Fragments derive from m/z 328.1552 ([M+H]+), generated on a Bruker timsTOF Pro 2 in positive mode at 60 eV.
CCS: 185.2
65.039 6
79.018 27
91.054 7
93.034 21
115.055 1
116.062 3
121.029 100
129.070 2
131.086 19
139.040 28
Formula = C19H21NO4
Groups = carboxylic acid, amide, benzene ring, furan
Smiles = C(=O)(Cc1ccc2c(c1)CCC2)N(C)Cc1cc(C(=O)O)c(C)o1
Name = 5-{[2-(2,3-dihydro-1H-inden-5-yl)-N-methylacetamido]methyl}-2-methylfuran-3-carboxylic acid
